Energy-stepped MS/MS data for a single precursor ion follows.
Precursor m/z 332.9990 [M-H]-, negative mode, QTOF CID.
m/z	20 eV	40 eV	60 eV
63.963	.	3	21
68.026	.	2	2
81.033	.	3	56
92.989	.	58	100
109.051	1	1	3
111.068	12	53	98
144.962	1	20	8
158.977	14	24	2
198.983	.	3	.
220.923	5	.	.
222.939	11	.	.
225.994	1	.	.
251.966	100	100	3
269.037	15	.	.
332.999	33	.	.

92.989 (CH3NO2S-) becomes the base peak at high energy, while 251.966 (C8H8Cl2NO2S-) holds that role at low energy.
Question: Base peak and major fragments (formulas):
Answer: 251.966 C8H8Cl2NO2S-; 222.939 C7H5Cl2O2S-; 158.977 C7H5Cl2-; 144.962 C6H3Cl2-; 111.068 C4H7N4-; 92.989 CH3NO2S-; 63.963 O2S-
Question: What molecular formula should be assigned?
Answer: C11H12Cl2N4O2S
Question: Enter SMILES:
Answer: CN(Cc1nnc[nH]1)S(=O)(=O)Cc1ccc(Cl)c(Cl)c1
